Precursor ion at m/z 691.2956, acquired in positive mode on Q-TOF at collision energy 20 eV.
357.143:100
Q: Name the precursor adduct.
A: [2M+Na]+
Q: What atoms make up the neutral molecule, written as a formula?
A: C17H22N2O5
Q: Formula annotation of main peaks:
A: 357.143 C17H22N2NaO5+
